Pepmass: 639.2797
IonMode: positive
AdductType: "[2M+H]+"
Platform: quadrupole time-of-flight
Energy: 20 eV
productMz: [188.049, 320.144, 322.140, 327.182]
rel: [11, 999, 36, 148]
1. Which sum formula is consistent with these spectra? C16H21N3O2S
2. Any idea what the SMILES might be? CC1CC(c2ccccc2)C(C)N1S(=O)(=O)c1cn(C)cn1
